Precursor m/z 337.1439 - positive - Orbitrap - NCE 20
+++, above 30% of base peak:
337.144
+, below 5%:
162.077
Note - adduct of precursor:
[M+H]+
Formula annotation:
C14H20N6O2S
Deduce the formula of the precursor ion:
C14H21N6O2S+
Which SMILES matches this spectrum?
Cc1nnc2ccc(N3CC(CN(C)S(=O)(=O)C4CC4)C3)nn12
Name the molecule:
N-methyl-N-[(1-{3-methyl-[1,2,4]triazolo[4,3-b]pyridazin-6-yl}azetidin-3-yl)methyl]cyclopropanesulfonamide
